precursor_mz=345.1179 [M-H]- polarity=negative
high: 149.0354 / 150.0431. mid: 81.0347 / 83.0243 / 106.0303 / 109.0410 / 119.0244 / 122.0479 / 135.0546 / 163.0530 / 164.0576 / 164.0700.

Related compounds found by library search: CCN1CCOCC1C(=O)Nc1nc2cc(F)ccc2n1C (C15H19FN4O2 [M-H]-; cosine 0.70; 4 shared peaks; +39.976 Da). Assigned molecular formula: C14H17F3N4O3. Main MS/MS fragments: 164.0576 C6H7F3N2-; 150.0431 C7H6N2O2-; 149.0354 C7H5N2O2-; 135.0546 C7H7N2O-; 119.0244 C6H3N2O-; 109.0410 C5H5N2O-; 83.0243 C3H3N2O-; 81.0347 C5H5O-. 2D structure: Cc1noc(C2CC2)c1NC(=O)N1CC(=O)N(CCC(F)(F)F)C1. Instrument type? Bruker timsTOF Pro 2. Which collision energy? 60 eV. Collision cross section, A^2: 181.4.
